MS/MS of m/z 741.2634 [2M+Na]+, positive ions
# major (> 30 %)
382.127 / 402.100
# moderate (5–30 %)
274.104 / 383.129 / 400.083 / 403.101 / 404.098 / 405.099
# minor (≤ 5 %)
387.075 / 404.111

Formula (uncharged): C19H21NO6. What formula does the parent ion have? C38H42N2NaO12+. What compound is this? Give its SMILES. COC(=O)c1cc(CN(C)C(=O)C2Oc3ccccc3OC2C)oc1C. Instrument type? Bruker timsTOF Pro 2. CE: 60 eV. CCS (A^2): 247.2.
